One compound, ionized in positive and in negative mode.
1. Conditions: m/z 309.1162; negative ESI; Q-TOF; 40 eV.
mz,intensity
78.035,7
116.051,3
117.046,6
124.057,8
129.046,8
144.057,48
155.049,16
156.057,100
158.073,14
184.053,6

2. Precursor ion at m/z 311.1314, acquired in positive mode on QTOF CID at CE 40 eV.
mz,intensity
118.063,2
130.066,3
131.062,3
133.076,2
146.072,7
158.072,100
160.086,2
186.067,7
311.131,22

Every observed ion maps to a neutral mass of 310.1235 from 309.1162 as [M-H]-, 310.1241 from 311.1314 as [M+H]+.
Formula	C17H15FN4O
Fragments	from the [M+H]+ precursor, 186.067 C10H8N3O+; 146.072 C8H8N3+
Smiles	Cc1ccc(NC(=O)Cn2nccc2-c2ccncc2)cc1F
Name	N-(3-fluoro-4-methylphenyl)-2-[5-(pyridin-4-yl)-1H-pyrazol-1-yl]acetamide
